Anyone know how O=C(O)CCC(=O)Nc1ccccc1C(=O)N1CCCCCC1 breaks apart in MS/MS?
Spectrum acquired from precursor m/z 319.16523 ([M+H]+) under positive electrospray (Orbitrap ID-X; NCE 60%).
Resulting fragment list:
* 55.01785/0.17
* 55.05422/0.08
* 83.08546/0.02
* 92.04948/0.02
* 100.11204/0.97
* 120.04442/0.27
* 132.04443/0.12
* 146.02371/0.02
* 146.06004/0.09
* 150.05490/0.02
* 156.04431/0.03
* 174.05513/1.00
* 202.05002/0.43
